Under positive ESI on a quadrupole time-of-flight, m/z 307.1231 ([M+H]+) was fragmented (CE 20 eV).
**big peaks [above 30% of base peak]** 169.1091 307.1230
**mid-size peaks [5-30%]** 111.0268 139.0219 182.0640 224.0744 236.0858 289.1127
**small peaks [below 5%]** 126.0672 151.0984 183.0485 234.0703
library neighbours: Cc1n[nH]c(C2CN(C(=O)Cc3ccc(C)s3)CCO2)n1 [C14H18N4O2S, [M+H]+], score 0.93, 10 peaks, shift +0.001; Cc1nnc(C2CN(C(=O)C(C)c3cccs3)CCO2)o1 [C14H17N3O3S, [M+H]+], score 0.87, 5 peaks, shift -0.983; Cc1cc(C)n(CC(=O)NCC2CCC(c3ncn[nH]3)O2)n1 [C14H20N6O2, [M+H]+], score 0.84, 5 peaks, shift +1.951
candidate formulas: C14H18N4O2S (+2.5 ppm), C15H19N2O3P (+8.1 ppm), C14H15FN4O3 (+9.8 ppm); 41 CHNOPSFCl formulas within 10 ppm
formula: C14H18N4O2S
fragments: 169.1091 C7H13N4O+; 139.0219 C7H7OS+; 111.0268 C6H7S+
rdbe: 8
smiles: Cc1n[nH]c(C2CN(C(=O)C(C)c3cccs3)CCO2)n1
